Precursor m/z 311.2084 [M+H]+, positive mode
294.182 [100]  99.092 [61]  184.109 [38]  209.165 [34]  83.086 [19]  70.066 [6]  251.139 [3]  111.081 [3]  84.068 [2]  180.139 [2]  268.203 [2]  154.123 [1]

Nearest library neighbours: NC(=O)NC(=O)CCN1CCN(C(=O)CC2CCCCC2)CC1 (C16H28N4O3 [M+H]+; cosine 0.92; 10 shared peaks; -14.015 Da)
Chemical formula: C15H26N4O3
Detected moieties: amide, imide, tertiary amine, urea, piperazine
Best-matching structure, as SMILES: NC(=O)NC(=O)CCN1CCN(C(=O)CC2CCCC2)CC1
Instrument: Bruker timsTOF Pro 2
Energy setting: stepped 20/40/60 eV
Collision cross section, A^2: 184.8
